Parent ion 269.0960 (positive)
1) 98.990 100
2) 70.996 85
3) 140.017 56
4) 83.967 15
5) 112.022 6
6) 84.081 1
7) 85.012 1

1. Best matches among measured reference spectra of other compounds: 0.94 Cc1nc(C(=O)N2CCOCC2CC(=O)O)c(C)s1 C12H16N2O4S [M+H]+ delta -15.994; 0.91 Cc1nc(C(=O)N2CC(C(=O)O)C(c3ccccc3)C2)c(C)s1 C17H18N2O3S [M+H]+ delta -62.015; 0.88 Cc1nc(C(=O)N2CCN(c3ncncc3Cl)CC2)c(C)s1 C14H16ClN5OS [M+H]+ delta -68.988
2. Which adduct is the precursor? [M+H]+
3. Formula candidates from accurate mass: C12H16N2O3S (+2.1 ppm), C9H17FN2O4S (-2.2 ppm), C7H17ClN6OS (+5.3 ppm), C9H14F2N2O5 (+6.1 ppm), C13H17O4P (+8.5 ppm); 28 CHNOPSFCl formulas within 10 ppm
4. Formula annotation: C12H16N2O3S
5. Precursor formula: C12H17N2O3S+
6. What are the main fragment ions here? 140.017 C6H6NOS+; 112.022 C5H6NS+
7. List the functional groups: carboxylic acid, amide, piperidine, thiazole
8. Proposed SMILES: Cc1nc(C(=O)N2CCCC(C(=O)O)C2)c(C)s1
9. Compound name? 1-(2,5-dimethyl-1,3-thiazole-4-carbonyl)piperidine-3-carboxylic acid
10. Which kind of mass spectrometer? Bruker timsTOF Pro 2
11. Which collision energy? 60 eV
12. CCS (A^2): 156.5
